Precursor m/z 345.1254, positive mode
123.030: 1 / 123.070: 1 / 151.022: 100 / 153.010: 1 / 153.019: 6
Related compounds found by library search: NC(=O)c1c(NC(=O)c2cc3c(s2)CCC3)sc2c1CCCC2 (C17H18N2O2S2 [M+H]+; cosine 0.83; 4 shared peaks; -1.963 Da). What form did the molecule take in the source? [M+H]+. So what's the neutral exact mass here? 344.1195. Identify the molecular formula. C18H20N2O3S. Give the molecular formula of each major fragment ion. 151.022 C8H7OS+. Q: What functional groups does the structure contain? amide, methoxy, benzene ring, thiophene. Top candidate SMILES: COc1ccc(C)cc1NC(=O)CNC(=O)c1cc2c(s1)CCC2. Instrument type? Bruker timsTOF Pro 2. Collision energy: 40 eV. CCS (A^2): 265.6.
